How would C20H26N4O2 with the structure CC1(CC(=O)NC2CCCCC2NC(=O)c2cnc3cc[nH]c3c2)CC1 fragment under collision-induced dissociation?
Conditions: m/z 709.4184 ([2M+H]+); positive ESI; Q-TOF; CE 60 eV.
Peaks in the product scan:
  98.099 / 5
  145.040 / 100
  193.168 / 12
  242.131 / 8
  259.153 / 16
  355.214 / 20
